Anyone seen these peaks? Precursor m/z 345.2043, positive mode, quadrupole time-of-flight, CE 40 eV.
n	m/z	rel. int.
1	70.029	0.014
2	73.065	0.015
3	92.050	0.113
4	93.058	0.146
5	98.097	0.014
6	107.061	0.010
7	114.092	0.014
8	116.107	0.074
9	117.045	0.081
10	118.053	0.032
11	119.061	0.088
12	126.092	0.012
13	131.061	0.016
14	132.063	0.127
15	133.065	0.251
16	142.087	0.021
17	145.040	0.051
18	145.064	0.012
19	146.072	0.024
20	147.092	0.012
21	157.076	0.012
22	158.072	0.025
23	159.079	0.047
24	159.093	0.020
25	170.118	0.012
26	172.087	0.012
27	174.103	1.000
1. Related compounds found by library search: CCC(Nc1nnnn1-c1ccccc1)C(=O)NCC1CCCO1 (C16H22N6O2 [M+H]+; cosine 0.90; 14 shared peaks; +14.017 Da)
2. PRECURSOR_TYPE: [M+H]+
3. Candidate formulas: C17H24N6O2 (+2.8 ppm), C13H29FN2O7 (+3.3 ppm), C13H30ClFN4O3 (-5.9 ppm), C14H28N6O2S (-7.0 ppm), C10H29N6O5P (+9.6 ppm); 38 CHNOPSFCl formulas within 10 ppm
4. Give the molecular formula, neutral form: C17H24N6O2
5. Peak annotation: 116.107 C6H14NO+, 93.058 C6H7N+, 92.050 C6H6N+
6. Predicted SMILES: c1(-n2nnnc2NC(CC)C(=O)N2CCOC(C)(C)C2)ccccc1
